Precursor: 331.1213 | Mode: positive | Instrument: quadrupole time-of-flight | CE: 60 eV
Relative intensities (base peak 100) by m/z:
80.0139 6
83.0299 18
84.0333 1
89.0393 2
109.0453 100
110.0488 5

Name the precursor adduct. [M+H]+
Molecular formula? C16H15FN4O3
Fragment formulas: 109.0453 C7H6F+
Any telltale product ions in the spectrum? 109.0453 = fluorobenzyl
Structure, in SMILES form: Cc1c(C#N)c(=O)n(CC(=O)NCc2ccc(F)cc2)c(=O)n1C
